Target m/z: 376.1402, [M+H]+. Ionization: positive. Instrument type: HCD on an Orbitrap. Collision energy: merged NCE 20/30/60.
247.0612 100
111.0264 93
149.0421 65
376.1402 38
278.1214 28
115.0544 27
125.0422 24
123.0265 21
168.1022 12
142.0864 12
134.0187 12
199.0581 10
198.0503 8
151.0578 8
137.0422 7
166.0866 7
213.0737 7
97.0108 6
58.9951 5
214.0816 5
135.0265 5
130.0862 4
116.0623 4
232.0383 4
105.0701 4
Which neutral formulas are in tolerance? C11H27FN5O2PS2 (+0.4 ppm), C20H25NO2S2 (+0.7 ppm), C15H17F4N5O2 (+2.9 ppm), C9H19F6N5O4 (-3.2 ppm); 48 CHNOPSFCl formulas within 5 ppm
Proposed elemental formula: C20H25NO2S2
Annotated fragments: 278.1214 C15H20NO2S+, 247.0612 C14H15S2+, 151.0578 C9H11S+, 149.0421 C9H9S+, 142.0864 C7H12NO2+, 134.0187 C8H6S+, 125.0422 C7H9S+, 123.0265 C7H7S+
What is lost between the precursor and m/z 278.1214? C5H6S
Into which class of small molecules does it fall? Piperidines / Piperidinecarboxylic acids and derivatives
Tentative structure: Cc1ccsc1C(=CCCN1CCCC(C(=O)O)C1)c1sccc1C
What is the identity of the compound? tiagabine
